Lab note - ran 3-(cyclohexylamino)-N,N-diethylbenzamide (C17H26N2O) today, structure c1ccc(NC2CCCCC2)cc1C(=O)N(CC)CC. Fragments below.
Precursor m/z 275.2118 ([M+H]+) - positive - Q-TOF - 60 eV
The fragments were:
mz,intensity
65.0390,30
72.0452,8
77.0392,6
79.0546,4
83.0858,20
91.0551,4
92.0498,100
106.0656,3
117.0578,8
120.0450,3
129.0704,2
130.0660,25
131.0732,18
132.0806,6
144.0811,2
146.0967,3
